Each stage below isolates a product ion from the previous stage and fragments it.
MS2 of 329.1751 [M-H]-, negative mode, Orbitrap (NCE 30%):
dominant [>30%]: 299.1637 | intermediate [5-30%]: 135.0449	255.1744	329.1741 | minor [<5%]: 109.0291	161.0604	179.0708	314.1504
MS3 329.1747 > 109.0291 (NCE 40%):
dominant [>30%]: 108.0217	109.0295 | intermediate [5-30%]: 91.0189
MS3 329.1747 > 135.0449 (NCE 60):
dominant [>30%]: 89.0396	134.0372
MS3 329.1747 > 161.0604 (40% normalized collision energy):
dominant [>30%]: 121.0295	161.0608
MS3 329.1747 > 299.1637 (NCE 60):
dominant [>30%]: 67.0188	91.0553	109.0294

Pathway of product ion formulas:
C20H25O4- -(C14H20O2)-> C6H5O2-
C20H25O4- -(C12H18O2)-> C8H7O2-
C20H25O4- -(C10H16O2)-> C10H9O2-
C20H25O4- -(CH2O)-> C19H23O3-
Identify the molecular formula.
C20H26O4
Common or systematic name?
1-(4-hydroxy-3-methoxyphenyl)-7-phenylheptane-3,5-diol
Annotated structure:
c1(CCC(O)CC(O)CCc2ccccc2)ccc(O)c(OC)c1
